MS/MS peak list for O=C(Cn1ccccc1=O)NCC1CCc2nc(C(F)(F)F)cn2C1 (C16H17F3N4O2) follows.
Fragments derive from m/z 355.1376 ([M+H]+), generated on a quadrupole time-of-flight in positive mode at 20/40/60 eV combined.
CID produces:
ABUNDANT (over 30%):
80.0498	108.0448	136.0398	315.1256	355.1381
LESS ABUNDANT (5 to 30%):
78.0342	220.1057	285.1151	295.1188	335.1320
LOW ABUNDANCE (up to 5%):
135.0917	163.0669	175.0504	183.0733	188.0816	190.0979	218.0921	238.0981	267.1238	287.1302
Ion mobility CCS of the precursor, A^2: 168.1
